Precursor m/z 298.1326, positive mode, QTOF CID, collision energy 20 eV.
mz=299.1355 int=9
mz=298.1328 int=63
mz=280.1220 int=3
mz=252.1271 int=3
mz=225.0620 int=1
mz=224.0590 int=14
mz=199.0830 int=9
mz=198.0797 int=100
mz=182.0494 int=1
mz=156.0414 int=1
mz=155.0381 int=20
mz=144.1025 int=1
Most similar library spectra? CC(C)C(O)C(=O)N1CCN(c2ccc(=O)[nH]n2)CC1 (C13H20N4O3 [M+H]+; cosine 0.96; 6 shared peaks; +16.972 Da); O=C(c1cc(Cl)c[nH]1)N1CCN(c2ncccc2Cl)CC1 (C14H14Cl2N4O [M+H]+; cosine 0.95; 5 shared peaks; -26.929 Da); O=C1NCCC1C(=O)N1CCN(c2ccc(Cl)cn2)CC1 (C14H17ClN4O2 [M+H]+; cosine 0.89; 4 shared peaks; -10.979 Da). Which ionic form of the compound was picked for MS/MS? [M+H]+. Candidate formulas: C12H19N5O2S (-2.1 ppm), C14H20ClN3O2 (+3.1 ppm), C7H14F3N9O (-6.8 ppm); 28 CHNOPSFCl formulas within 10 ppm. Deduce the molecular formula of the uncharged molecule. C14H20ClN3O2. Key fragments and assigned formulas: 280.1220 C14H19ClN3O+; 224.0590 C10H11ClN3O+; 198.0797 C9H13ClN3+; 155.0381 C7H8ClN2+. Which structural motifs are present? amide; alcohol; pyridine; piperazine; aryl chloride. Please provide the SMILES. CC(C)C(O)C(=O)N1CCN(c2ncccc2Cl)CC1.
